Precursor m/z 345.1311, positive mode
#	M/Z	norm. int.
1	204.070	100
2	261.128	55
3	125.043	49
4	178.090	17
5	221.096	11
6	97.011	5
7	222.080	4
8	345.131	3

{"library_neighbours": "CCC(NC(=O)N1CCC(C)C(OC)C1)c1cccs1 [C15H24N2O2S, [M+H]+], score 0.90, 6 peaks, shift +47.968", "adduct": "[M+H]+", "formula": "C15H24N2O3S2", "smiles": "CCC(NC(=O)N1CCC(S(=O)(=O)CC)CC1)c1cccs1", "instrument": "Bruker timsTOF Pro 2", "collision_energy": "20 eV", "ccs": "175.3"}
